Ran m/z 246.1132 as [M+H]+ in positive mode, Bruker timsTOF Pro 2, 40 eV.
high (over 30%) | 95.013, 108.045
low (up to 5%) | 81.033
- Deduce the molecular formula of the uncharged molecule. C14H15NO3
- Fragment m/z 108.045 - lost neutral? C8H10O2
- Enter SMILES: CC(C)Oc1ccc(NC(=O)c2ccoc2)cc1
- Chemical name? N-[4-(propan-2-yloxy)phenyl]furan-3-carboxamide
